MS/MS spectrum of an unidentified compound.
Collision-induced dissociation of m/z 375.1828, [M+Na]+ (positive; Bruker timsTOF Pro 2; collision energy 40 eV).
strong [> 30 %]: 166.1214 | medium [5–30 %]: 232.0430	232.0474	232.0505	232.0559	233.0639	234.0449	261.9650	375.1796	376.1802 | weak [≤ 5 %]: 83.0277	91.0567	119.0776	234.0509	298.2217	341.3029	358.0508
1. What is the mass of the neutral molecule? 352.1933
2. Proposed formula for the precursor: C17H28N4NaO2S+
3. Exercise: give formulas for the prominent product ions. 232.0559 C11H10N3OS+, 166.1214 C8H17NNaO+
4. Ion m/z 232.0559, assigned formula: C11H10N3OS+
5. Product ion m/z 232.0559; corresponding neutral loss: C6H18NNaO
6. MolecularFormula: C17H28N4O2S
7. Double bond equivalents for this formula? 6
8. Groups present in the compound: methoxy, urea
9. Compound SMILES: C(=O)(Nc1nnc(C2CCCCC2)s1)N(CCOC)C1CCCC1
10. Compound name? 1-(5-cyclohexyl-1,3,4-thiadiazol-2-yl)-3-cyclopentyl-3-(2-methoxyethyl)urea
